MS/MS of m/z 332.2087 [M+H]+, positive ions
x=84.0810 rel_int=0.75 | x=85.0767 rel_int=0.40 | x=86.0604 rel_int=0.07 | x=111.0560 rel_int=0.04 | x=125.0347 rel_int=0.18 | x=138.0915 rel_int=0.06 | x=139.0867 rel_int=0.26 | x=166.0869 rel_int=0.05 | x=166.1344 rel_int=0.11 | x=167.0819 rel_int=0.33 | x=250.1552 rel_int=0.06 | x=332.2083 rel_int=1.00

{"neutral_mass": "331.2008", "candidate_formulas": "C12H28F3N5S (-1.0 ppm), C17H25N5O2 (+1.8 ppm), C12H26ClN9 (+4.4 ppm), C12H25F4N5O (+5.7 ppm), C17H30FNO2S (+9.9 ppm); 17 CHNOPSFCl formulas within 10 ppm", "formula": "C17H25N5O2", "fragments": "167.0819 C8H11N2O2+; 139.0867 C7H11N2O+; 125.0347 C5H5N2O2+; 85.0767 C4H9N2+; 84.0810 C5H10N+", "smiles": "CCCc1noc(CCC(=O)N2CCCC(n3cc(C)cn3)C2)n1", "instrument": "Bruker timsTOF Pro 2", "collision_energy": "stepped 20/40/60 eV", "ccs": "173.3"}
